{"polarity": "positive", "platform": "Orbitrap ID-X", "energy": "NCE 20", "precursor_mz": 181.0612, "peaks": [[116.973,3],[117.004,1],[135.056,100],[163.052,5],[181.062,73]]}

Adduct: [M+H]+. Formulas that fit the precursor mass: C8H8N2O3 (+2.4 ppm), C6H10F2N2S (+3.6 ppm), C5H9FN2O4 (-4.0 ppm). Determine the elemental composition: C8H8N2O3. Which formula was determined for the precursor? C8H9N2O3+. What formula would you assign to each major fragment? 163.052 C8H7N2O2+, 135.056 C7H7N2O+. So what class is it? Carboxylic acids and derivatives / Amino acids, peptides, and analogues. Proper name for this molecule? Nicotinuric acid. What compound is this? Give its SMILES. O=C(O)CNC(=O)c1cccnc1.
